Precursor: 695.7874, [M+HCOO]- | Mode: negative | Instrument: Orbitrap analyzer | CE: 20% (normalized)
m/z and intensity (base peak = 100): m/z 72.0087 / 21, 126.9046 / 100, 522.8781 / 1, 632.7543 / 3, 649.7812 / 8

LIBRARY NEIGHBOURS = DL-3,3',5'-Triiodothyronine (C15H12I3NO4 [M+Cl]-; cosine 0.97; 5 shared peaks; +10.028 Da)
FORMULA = C15H12I3NO4
PRECURSOR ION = C16H13I3NO6-
DIAGNOSTIC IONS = 126.9046 = iodide
NP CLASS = Amino acids and Peptides; Small peptides; Aminoacids
GROUPS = carboxylic acid; phenol; primary amine; benzene ring
SMILES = NC(Cc1cc(I)c(Oc2ccc(O)c(I)c2)c(I)c1)C(=O)O
NAME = liothyronine
REPORTED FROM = Homo sapiens
